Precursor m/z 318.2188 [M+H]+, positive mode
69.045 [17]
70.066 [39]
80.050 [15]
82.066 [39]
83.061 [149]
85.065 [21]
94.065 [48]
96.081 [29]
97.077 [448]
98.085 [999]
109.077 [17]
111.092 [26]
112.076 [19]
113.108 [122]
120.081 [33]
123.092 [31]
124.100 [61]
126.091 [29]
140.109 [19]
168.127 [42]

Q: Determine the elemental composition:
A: C18H27N3O2
Q: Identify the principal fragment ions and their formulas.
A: 124.100 C7H12N2+, 113.108 C6H13N2+, 98.085 C5H10N2+, 97.077 C5H9N2+, 83.061 C4H7N2+
Q: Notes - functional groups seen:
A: amide; tertiary amine; benzene ring; piperazine
Q: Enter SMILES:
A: Cc1ccc(NC(=O)CN2CCN(CC3CCCO3)CC2)cc1
Q: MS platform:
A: Bruker timsTOF Pro 2
Q: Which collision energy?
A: 60 eV
